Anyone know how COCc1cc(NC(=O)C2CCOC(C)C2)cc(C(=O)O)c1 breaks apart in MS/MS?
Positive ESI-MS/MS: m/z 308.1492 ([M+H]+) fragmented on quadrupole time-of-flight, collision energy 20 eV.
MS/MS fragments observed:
308.149 | 9 (C16H22NO5+); 290.139 | 3 (C16H20NO4+); 276.123 | 100 (C15H18NO4+); 258.113 | 38 (C15H16NO3+); 232.097 | 9 (C13H14NO3+); 164.071 | 40 (C9H10NO2+); 152.071 | 53 (C8H10NO2+); 150.055 | 6 (C8H8NO2+); 134.060 | 3 (C8H8NO+); 127.076 | 11 (C7H11O2+); 97.065 | 44 (C6H9O+); 81.070 | 3 (C6H9+)
